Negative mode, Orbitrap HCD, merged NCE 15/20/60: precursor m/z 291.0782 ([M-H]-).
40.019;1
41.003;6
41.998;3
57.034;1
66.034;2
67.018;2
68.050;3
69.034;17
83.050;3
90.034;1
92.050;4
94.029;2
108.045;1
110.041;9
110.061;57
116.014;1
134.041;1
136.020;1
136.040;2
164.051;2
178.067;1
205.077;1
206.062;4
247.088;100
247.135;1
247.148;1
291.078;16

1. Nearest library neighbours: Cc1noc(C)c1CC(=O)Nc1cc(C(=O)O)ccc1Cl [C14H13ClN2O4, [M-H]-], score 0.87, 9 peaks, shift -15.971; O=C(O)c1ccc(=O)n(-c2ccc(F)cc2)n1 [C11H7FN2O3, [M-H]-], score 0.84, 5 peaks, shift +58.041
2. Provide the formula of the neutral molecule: C14H13FN2O4
3. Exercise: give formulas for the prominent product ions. 247.088 C13H12FN2O2-, 110.061 C6H8NO-, 110.041 C6H5FN-
4. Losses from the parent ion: CO2 (carbon dioxide) to 247.088
5. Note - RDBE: 9
6. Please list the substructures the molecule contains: carboxylic acid, amide, benzene ring, aryl fluoride
7. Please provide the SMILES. N(C(=O)Cc1c(C)noc1C)c1ccc(F)c(C(=O)O)c1
